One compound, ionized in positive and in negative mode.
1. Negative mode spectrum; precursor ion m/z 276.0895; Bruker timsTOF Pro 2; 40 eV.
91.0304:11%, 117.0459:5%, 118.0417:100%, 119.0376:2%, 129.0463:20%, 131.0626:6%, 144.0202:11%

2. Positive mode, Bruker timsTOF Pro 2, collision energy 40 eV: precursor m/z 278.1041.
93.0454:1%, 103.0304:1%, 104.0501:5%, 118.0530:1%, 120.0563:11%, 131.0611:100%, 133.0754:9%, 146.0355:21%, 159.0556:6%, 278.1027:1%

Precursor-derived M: 277.0968 from 276.0895 as [M-H]-, 277.0968 from 278.1041 as [M+H]+.
1. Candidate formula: C15H11N5O
2. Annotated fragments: from the [M+H]+ precursor, 159.0556 C9H7N2O+; 146.0355 C7H4N3O+; 133.0754 C8H9N2+; 131.0611 C8H7N2+; 120.0563 C6H6N3+
3. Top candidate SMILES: N#Cc1cncc(NC(=O)Cc2c[nH]c3ncccc23)c1
